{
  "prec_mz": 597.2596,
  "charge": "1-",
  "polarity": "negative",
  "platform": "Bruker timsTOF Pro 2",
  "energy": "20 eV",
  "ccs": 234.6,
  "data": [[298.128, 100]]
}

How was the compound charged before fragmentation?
[2M-H]-
Neutral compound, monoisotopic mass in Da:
299.1333
What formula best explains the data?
C15H19F2NO3
